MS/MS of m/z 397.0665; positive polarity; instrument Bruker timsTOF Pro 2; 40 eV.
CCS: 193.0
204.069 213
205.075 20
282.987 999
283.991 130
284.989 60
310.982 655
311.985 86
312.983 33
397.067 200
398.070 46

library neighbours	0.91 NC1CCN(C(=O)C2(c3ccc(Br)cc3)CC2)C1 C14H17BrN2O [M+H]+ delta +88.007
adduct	[M+H]+
neutral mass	396.0586
formula	C19H17BrN4O
fragments	310.982 C15H8BrN2O+, 282.987 C14H8BrN2+, 204.069 C14H8N2+
smiles	NC1CCN(C(=O)c2cc(-c3cccnc3)nc3c(Br)cccc23)C1
